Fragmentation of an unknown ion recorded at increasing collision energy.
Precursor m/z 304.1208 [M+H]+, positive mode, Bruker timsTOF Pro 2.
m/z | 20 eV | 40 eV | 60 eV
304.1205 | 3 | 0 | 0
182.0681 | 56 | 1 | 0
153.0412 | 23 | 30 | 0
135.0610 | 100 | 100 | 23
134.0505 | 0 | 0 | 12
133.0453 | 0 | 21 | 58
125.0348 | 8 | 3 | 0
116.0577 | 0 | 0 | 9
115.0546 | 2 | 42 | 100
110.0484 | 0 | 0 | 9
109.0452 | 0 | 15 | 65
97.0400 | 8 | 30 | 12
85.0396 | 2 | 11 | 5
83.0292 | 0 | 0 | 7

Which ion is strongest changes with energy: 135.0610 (C9H8F+) at the low end, 115.0546 (C9H7+) at the high end.
Write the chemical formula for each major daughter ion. 182.0681 C6H8N5O2+, 153.0412 C5H5N4O2+, 135.0610 C9H8F+, 133.0453 C9H6F+, 115.0546 C9H7+, 109.0452 C7H6F+. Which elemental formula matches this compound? C14H14FN5O2. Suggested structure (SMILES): NC(=O)Cn1cc(C(=O)N2CCC2c2ccccc2F)nn1.
